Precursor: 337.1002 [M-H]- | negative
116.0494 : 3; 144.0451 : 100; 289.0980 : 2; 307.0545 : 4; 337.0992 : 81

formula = C19H18N2O2S
precursor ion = C19H17N2O2S-
fragments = 307.0545 C17H11N2O2S-; 144.0451 C9H6NO-; 116.0494 C8H6N-
groups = amide, thioether, benzene ring, pyridine
smiles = CSc1ccccc1C(C)NC(=O)c1cc2ccccc2c(=O)[nH]1
instrument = Bruker timsTOF Pro 2
collision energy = stepped 20/40/60 eV
ccs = 207.0
